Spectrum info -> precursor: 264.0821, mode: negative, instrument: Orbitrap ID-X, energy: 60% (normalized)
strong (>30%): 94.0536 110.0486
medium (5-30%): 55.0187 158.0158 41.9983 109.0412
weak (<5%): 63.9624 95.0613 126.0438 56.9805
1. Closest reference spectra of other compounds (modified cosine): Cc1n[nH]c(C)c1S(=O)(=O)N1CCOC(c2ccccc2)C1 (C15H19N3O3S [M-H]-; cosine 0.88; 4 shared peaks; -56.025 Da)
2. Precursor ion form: [M-H]-
3. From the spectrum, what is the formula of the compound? C12H15N3O2S
4. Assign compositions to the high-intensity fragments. 158.0158 C5H6N2O2S-; 95.0613 C5H7N2-; 94.0536 C5H6N2-; 63.9624 O2S-
5. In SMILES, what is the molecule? Cc1n[nH]c(C)c1S(=O)(=O)N(C)c1ccccc1
